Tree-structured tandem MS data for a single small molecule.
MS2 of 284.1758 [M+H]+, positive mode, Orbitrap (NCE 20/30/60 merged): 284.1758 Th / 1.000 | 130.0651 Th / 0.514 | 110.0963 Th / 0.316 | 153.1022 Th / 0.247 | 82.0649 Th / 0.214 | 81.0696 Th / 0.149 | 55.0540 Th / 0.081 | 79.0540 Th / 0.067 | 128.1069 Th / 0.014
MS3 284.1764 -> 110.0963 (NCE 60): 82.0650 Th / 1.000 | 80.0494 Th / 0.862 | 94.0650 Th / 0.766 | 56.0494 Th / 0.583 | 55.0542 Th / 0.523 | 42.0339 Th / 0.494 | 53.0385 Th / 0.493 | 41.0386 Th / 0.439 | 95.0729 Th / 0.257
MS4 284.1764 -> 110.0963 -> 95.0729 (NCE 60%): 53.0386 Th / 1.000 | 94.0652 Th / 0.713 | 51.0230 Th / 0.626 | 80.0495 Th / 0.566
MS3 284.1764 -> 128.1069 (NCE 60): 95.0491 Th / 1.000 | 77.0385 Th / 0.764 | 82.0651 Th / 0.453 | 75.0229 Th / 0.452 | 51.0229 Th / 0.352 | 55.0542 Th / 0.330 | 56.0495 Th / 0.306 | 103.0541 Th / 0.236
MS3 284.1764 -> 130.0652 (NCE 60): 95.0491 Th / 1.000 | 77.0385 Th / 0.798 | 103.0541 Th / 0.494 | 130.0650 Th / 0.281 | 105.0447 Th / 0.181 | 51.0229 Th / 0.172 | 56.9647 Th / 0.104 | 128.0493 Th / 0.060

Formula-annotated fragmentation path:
C17H22N3O+ -(C10H10N2O)-> C7H12N+ -(CH3)-> C6H9N+
C17H22N3O+ -(C8H14N2O)-> C9H8N+
FORMULA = C17H21N3O
SMILES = c1ccc2c(CC(=O)NC3CN4CCC3CC4)c[nH]c2c1
